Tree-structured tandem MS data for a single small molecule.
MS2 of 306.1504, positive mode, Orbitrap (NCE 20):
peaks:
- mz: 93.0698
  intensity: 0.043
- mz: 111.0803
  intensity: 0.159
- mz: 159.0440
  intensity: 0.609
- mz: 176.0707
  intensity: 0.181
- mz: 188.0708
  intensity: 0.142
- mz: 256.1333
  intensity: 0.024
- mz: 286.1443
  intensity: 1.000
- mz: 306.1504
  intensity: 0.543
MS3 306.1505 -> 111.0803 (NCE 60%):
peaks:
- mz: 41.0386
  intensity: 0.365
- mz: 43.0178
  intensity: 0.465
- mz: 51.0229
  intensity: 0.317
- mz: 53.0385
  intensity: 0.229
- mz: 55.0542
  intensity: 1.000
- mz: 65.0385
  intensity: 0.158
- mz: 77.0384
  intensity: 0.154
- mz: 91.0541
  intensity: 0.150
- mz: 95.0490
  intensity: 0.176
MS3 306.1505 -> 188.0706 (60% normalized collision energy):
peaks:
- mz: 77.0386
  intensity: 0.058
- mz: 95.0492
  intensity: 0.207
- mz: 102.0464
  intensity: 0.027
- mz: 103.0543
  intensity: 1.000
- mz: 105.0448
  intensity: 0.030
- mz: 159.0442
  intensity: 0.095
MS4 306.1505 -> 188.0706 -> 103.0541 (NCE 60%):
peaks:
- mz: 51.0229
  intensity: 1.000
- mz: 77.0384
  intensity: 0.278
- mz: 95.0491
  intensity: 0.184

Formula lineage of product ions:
C17H21FNO3+ -(C10H10FNO2)-> C7H11O+
C17H21FNO3+ -(C6H11FO)-> C11H10NO2+ -(C3H3NO2)-> C8H7+
Precursor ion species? [M+H]+. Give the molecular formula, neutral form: C17H20FNO3. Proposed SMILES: Cc1cccc2oc(C(=O)NCC3(CF)CCOCC3)cc12.
